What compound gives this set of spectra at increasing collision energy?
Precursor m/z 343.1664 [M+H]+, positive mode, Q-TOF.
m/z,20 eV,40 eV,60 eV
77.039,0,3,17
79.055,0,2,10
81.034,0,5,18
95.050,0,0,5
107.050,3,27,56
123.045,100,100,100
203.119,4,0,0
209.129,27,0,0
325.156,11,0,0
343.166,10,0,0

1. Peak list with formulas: 325.156 C19H21N2O3+; 209.129 C11H17N2O2+; 123.045 C7H7O2+; 107.050 C7H7O+; 81.034 C5H5O+; 77.039 C6H5+
2. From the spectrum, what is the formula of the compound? C19H22N2O4
3. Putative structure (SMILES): Cc1cc(C(=O)N2CCN(C(=O)Cc3ccccc3O)CC2)c(C)o1
